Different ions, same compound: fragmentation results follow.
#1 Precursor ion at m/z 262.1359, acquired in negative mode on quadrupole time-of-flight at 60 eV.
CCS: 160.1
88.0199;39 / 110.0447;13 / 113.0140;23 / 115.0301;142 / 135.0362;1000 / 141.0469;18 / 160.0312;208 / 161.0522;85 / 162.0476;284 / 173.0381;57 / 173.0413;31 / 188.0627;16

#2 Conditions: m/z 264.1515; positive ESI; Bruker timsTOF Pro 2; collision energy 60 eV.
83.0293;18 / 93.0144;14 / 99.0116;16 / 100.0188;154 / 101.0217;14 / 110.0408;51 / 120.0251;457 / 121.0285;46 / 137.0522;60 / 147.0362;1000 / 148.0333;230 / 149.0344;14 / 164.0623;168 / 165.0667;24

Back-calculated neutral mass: 263.1432 from 262.1359 as [M-H]-, 263.1442 from 264.1515 as [M+H]+.
{"formula": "C14H18FN3O", "fragments": "from the [M+H]+ precursor, 164.0623 C8H7FN3+; 147.0362 C8H4FN2+", "smiles": "CC(C)C(CCO)Nc1ncnc2ccc(F)cc12", "name": "3-[(6-fluoroquinazolin-4-yl)amino]-4-methylpentan-1-ol"}
